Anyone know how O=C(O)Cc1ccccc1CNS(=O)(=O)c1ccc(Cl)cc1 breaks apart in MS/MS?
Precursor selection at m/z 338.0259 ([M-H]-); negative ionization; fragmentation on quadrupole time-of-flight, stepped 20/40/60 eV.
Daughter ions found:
79.9792:2
111.0012:2
126.0112:19
189.9736:100
294.0370:93
Ion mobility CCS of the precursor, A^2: 251.9
